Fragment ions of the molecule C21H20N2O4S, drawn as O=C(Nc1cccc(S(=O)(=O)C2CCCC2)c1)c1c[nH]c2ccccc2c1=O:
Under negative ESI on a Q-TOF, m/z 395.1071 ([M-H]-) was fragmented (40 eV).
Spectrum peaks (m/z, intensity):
data = {395.107: (29, "C21H19N2O4S-"), 327.044: (19, "C16H11N2O4S-"), 279.078: 9, 262.075: (100, "C16H10N2O2-"), 224.075: (12, "C11H14NO2S-"), 156.012: (14, "C6H6NO2S-"), 155.005: (5, "C6H5NO2S-"), 144.045: (10, "C9H6NO-")}
Ion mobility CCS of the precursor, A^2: 197.7
